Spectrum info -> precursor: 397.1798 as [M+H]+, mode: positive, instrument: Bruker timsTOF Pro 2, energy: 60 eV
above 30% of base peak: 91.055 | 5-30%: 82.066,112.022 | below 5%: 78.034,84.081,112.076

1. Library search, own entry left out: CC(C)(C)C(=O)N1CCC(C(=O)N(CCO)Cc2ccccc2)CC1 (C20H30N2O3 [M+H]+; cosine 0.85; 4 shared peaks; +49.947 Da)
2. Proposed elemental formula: C19H28N2O5S
3. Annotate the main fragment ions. 112.022 C5H6NS+; 91.055 C7H7+; 82.066 C5H8N+
4. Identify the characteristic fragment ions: 91.055 = benzyl/tropylium
5. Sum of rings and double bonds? 7
6. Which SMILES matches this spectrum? CCC(C)C(NC(=O)C1CCN(S(=O)(=O)Cc2ccccc2)CC1)C(=O)O
7. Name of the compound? (2S,3S)-3-methyl-2-[(1-phenylmethanesulfonylpiperidin-4-yl)formamido]pentanoic acid
